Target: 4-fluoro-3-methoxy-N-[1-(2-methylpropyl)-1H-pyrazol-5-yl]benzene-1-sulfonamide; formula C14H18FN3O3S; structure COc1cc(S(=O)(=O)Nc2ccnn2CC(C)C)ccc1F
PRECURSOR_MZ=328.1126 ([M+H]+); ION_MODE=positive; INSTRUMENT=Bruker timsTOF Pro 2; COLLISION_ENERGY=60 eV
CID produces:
large (30-100%): 191.0494; 164.0385; 83.0478 | medium (5-30%): 179.0622; 151.0410; 136.0439; 126.0479; 110.0164; 96.0557 [C4H6N3+]; 95.0293 [C6H4F+]; 82.0401 [C3H4N3+]; 77.0386 [C6H5+]
